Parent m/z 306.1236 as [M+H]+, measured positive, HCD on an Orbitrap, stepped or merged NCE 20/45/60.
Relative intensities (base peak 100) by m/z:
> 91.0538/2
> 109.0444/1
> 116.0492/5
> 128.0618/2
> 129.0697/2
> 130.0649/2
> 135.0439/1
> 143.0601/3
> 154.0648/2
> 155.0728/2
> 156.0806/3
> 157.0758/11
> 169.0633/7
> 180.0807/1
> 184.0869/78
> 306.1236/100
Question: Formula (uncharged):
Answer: C18H15N3O2
Question: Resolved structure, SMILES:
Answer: c12ccccc1-c1cc(C)nn1C(c1ccc3c(c1)OCO3)N2
Question: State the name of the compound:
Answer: 5-Benzo[1,3]dioxol-5-yl-2-methyl-5,6-dihydro-pyrazolo[1,5-c]quinazoline
